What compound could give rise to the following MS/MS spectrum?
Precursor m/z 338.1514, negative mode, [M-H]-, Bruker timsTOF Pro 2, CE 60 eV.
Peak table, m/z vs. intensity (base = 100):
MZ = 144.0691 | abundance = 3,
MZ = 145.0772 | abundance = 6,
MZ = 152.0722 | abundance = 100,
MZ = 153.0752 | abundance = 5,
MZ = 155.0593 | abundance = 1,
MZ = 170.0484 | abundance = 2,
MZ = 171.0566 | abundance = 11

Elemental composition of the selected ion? C19H20N3O3-
Which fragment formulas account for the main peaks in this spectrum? 171.0566 C10H7N2O-, 152.0722 C8H10NO2-, 145.0772 C9H9N2-, 144.0691 C9H8N2-
Annotation, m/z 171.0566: C10H7N2O-
Best-fit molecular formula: C19H21N3O3
Compound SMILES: c1(C)cc2cc(NC(=O)CN3C(=O)C4CCCCC4C3=O)ccc2[nH]1
